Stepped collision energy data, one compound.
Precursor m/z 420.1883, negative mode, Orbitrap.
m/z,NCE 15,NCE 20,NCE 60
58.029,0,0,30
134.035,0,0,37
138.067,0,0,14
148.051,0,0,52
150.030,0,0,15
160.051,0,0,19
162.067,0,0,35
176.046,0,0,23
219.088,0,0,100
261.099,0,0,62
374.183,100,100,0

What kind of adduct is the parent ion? [M+HCOO]-
MolecularFormula: C18H25N5O4
Identified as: N-[2-(4-acetylpiperazin-1-yl)-6-methoxypyridin-3-yl]-2-oxopiperidine-4-carboxamide
Identify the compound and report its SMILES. COc1ccc(NC(=O)C2CCNC(=O)C2)c(N2CCN(C(C)=O)CC2)n1
